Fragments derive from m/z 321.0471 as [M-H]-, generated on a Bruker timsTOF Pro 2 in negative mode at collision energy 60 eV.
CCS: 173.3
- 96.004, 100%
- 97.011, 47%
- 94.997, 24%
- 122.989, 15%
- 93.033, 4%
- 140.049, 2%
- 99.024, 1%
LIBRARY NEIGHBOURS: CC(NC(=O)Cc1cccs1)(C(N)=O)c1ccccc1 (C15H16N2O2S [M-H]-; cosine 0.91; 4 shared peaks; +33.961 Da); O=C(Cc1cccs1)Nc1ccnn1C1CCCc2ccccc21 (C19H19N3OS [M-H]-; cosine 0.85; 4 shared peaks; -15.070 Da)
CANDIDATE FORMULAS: C15H15ClN2O2S (+0.3 ppm), C23H11Cl (-1.7 ppm), C8H6F4N8O2 (-1.9 ppm), C17H16Cl2O2 (+5.1 ppm); 97 CHNOPSFCl formulas within 10 ppm
FORMULA: C15H15ClN2O2S
FRAGMENTS: 122.989 C6H3OS-; 96.004 C5H4S-; 94.997 C5H3S-
SMILES: CC(NC(=O)Cc1cccs1)(C(N)=O)c1cccc(Cl)c1
